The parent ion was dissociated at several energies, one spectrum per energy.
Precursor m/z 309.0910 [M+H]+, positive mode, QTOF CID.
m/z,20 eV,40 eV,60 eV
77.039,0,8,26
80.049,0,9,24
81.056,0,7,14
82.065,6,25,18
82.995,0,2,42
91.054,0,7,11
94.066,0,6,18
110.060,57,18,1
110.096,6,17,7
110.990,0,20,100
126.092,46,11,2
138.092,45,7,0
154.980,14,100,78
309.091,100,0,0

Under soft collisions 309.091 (C14H17N2O4S+) leads; under hard collisions 110.990 (C5H3OS+) leads.
1. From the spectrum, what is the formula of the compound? C14H16N2O4S
2. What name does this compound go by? 5-{[(3,5-diethyl-1,2-oxazol-4-yl)methyl]carbamoyl}thiophene-2-carboxylic acid
3. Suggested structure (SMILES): CCc1noc(CC)c1CNC(=O)c1ccc(C(=O)O)s1
